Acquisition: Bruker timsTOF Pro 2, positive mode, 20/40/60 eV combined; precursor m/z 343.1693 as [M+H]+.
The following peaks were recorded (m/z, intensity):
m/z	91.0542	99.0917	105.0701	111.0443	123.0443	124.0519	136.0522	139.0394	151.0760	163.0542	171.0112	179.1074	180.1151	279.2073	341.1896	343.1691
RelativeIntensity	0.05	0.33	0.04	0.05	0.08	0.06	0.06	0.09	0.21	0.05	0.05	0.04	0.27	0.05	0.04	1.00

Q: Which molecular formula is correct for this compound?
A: C16H26N2O4S
Q: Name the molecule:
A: 1-(2,5-diethoxy-4-methylbenzenesulfonyl)-4-methylpiperazine
Q: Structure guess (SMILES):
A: CCOc1cc(S(=O)(=O)N2CCN(C)CC2)c(OCC)cc1C
